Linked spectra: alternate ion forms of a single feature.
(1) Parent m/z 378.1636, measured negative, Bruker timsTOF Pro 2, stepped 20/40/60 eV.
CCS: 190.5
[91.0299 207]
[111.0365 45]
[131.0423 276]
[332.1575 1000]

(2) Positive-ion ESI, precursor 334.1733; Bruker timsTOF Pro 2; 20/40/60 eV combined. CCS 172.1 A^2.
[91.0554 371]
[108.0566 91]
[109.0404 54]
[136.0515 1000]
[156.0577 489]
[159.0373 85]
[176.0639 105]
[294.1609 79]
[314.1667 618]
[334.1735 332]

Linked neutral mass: 333.1654 from 378.1636 as [M+HCOO]-, 333.1660 from 334.1733 as [M+H]+
1. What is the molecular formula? C18H21F2N3O
2. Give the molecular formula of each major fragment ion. from the [M+HCOO]- precursor, 332.1575 C18H20F2N3O-; 131.0423 C5H5F2N2-; 111.0365 C5H4FN2-; 91.0299 C5H3N2-
3. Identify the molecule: N-(2-benzylcyclopentyl)-5-(difluoromethyl)-1-methyl-1H-pyrazole-4-carboxamide
4. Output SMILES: Cn1ncc(C(=O)NC2CCCC2Cc2ccccc2)c1C(F)F
